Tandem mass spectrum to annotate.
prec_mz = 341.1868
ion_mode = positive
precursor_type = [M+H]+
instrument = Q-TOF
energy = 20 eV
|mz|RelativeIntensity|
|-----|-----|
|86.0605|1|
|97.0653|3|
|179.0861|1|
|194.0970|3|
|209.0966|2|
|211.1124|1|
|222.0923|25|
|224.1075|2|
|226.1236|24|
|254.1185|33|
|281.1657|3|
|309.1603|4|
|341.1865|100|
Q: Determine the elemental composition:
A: C20H24N2O3
Q: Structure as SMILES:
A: COC(C(=O)Nc1cccc(CN2CCOCC2)c1)c1ccccc1
Q: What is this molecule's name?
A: 2-methoxy-N-{3-[(morpholin-4-yl)methyl]phenyl}-2-phenylacetamide
